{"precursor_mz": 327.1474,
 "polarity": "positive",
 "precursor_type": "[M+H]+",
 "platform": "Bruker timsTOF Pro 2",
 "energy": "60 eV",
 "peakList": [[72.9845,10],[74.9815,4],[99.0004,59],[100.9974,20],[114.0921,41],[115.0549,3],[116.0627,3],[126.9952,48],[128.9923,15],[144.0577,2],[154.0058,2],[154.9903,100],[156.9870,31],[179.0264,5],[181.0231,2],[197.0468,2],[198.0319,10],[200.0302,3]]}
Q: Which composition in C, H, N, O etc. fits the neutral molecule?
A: C16H23ClN2O3
Q: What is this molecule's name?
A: N-(2-{[5-chloro-2-(propan-2-yloxy)phenyl]formamido}ethyl)-2-methylpropanamide
Q: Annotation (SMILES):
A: CC(C)Oc1ccc(Cl)cc1C(=O)NCCNC(=O)C(C)C
